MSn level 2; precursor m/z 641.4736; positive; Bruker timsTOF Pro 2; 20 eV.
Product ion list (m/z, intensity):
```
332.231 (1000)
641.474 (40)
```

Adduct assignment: [2M+Na]+. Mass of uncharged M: 309.2416. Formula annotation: C17H31N3O2. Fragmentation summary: 332.231 C17H31N3NaO2+. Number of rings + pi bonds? 4.
